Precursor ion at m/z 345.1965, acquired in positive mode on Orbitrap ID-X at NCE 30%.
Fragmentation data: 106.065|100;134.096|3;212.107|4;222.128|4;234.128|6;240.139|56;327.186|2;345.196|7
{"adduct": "[M+H]+", "formula": "C23H24N2O", "smiles": "c1cccnc1CCC(C)(CCc1ccccn1)C(=O)c1ccccc1"}
